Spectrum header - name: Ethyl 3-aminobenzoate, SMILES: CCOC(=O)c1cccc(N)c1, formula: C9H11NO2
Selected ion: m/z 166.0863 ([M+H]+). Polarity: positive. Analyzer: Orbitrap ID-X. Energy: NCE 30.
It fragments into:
94.0648  12 "C6H8N+"; 95.0488  4 "C6H7O+"; 120.0442  2 "C7H6NO+"; 138.0547  100 "C7H8NO2+"; 166.0863  15 "C9H12NO2+"
